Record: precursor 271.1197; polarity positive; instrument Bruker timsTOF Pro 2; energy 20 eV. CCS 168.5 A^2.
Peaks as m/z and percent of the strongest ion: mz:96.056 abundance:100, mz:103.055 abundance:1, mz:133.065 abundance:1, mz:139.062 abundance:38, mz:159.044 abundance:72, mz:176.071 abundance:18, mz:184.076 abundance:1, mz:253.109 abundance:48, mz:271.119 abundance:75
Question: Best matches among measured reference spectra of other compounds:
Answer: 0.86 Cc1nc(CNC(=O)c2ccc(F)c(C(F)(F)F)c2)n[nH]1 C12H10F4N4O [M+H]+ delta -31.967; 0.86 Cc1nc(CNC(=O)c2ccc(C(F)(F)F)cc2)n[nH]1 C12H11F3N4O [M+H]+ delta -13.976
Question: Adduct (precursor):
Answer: [M+H]+
Question: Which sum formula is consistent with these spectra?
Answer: C14H14N4O2
Question: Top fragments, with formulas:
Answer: 253.109 C14H13N4O+, 176.071 C10H10NO2+, 159.044 C10H7O2+, 139.062 C5H7N4O+, 96.056 C4H6N3+
Question: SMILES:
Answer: Cc1ccc2oc(C(=O)NCCc3nnc[nH]3)cc2c1
